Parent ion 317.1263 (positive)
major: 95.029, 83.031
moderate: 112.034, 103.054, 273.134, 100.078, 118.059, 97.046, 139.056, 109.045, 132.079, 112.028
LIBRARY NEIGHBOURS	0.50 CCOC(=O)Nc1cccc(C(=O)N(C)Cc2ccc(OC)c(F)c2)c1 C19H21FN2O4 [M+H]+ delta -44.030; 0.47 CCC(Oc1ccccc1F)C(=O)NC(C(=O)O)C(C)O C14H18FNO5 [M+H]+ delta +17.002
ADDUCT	[M+Na]+
NEUTRAL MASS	294.1380
FORMULA	C15H19FN2O3
FRAGMENTS	273.134 C14H19FN2NaO+; 103.054 C8H7+; 95.029 C6H4F+
DIAGNOSTIC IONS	109.045 = fluorobenzyl
RDBE	7
SMILES	C(Oc1ccc(F)cc1)C(O)CN(C)Cc1cc(C)on1
INSTRUMENT	Bruker timsTOF Pro 2
COLLISION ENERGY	60 eV
CCS	173.0
